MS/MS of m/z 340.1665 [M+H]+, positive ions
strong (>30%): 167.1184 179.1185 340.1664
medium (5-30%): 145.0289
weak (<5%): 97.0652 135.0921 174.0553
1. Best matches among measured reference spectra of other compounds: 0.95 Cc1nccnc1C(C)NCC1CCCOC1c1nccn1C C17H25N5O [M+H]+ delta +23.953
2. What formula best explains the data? C19H21N3O3
3. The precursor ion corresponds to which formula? C19H22N3O3+
4. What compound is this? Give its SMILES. Cn1nccc1C1OCCCC1CNC(=O)c1coc2ccccc12
5. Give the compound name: rac-N-{[(2R,3S)-2-(1-methyl-1H-pyrazol-5-yl)oxan-3-yl]methyl}-1-benzofuran-3-carboxamide
6. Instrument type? Bruker timsTOF Pro 2
7. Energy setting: 20 eV
8. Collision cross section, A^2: 181.1
